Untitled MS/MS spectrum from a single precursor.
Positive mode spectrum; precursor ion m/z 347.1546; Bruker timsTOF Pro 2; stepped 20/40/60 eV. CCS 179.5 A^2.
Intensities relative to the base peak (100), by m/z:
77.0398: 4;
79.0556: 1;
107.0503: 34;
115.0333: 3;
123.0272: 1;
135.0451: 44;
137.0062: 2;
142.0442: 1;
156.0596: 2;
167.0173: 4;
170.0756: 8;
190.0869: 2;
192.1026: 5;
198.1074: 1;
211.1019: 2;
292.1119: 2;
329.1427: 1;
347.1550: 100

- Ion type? [M+H]+
- Neutral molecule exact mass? 346.1463
- Determine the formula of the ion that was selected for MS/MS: C17H23N4O2S+
- Key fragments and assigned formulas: 192.1026 C11H14NO2+, 170.0756 C7H12N3S+, 135.0451 C8H7O2+, 107.0503 C7H7O+, 77.0398 C6H5+
- Ion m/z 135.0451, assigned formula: C8H7O2+
- Assign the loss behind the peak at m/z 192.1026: C6H9N3S
- Notable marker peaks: 77.0398 = phenyl
- Molecular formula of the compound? C17H22N4O2S
- RDBE: 9
- Which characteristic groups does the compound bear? carboxylic acid, tertiary amine, aniline nitrogen, benzene ring
- Identified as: 4-{[4-(3-ethyl-1,2,4-thiadiazol-5-yl)-1,4-diazepan-1-yl]methyl}benzoic acid
- Canonical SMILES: CCc1nsc(N2CCCN(Cc3ccc(C(=O)O)cc3)CC2)n1
